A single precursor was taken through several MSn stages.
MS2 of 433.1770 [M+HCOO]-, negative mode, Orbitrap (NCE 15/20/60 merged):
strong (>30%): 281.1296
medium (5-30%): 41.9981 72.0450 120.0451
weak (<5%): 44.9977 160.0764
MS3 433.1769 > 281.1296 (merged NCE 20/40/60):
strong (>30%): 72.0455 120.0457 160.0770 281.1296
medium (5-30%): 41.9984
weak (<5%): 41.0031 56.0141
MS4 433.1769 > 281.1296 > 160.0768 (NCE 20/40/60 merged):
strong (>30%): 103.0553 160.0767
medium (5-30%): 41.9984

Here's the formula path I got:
C25H25N2O5- -(C8H8O3)-> C17H17N2O2- -(C7H7NO)-> C10H10NO-
Neutral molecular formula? C24H24N2O3. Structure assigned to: N-[(4-hydroxyphenyl)methyl]-N-methyl-3-phenyl-3-(phenylformamido)propanamide. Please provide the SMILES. CN(Cc1ccc(O)cc1)C(=O)CC(NC(=O)c1ccccc1)c1ccccc1.
